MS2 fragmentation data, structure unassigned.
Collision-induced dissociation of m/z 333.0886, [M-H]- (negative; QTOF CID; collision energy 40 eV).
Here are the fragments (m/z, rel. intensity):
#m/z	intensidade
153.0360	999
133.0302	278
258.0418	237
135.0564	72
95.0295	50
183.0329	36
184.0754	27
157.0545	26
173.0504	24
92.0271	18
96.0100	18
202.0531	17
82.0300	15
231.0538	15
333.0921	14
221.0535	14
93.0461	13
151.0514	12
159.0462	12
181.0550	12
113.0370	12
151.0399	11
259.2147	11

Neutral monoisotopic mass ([M-H]-): 333.0886 + 1.0073 = 334.0959 Da
For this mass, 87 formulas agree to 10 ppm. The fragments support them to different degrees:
C14H17F3N2O2S -1.2 ppm, 98%
C10H16FN6O4P +1.2 ppm, 99%
C16H15FN2O5 -1.9 ppm, 99%
C9H15FN8O3S -3.9 ppm, 99%
Fragment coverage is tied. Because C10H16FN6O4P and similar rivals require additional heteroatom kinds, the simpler C16H15FN2O5 is chosen (-1.9 ppm; RDBE 10).
My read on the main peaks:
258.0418 C13H8NO5-, loss of C3H6FN
183.0329 C11H5NO2-, loss of C5H9FNO3
153.0360 C8H6FO2-, loss of C8H8N2O3
135.0564 C7H7N2O-, loss of C9H7FO4
95.0295 C6H4F-, loss of C10H10N2O5
For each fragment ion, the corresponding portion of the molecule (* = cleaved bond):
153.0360 *c1ccc(C(=O)OC)cc1F
95.0295 *c1ccc(*)c(F)c1
The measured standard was methyl 4-[cyclopropyl(2,5-dioxopyrrolidin-3-yl)carbamoyl]-3-fluorobenzoate (C16H15FN2O5), SMILES COC(=O)c1ccc(C(=O)N(C2CC2)C2CC(=O)NC2=O)c(F)c1.
A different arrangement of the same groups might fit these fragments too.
